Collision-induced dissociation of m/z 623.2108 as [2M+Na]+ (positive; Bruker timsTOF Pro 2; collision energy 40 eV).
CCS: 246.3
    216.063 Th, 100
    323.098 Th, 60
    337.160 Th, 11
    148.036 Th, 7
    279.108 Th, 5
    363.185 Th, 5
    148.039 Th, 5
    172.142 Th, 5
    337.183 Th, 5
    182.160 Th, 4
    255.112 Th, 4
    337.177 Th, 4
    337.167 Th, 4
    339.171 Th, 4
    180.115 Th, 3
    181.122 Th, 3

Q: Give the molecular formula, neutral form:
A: C16H16N2O4
Q: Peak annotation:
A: 216.063 C10H11NNaO3+, 148.039 C8H6NO2+
Q: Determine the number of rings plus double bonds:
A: 10
Q: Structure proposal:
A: Cc1c[nH]cc1C(=O)N1CCOc2ccccc2C1C(=O)O
